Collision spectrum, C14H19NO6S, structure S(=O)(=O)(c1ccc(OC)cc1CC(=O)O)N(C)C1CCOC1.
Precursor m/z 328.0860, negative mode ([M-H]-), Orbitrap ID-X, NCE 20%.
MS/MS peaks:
**abundant** 284.095 [C13H18NO4S-] / 214.054 [C9H12NO3S-] / 185.027 [C8H9O3S-]
**less abundant** 254.085 [C12H16NO3S-] / 190.123 / 64.970 [HO2S-]
**low abundance** 184.020 / 175.100 / 174.092 / 98.061 [C5H8NO-] / 63.962 [O2S-]
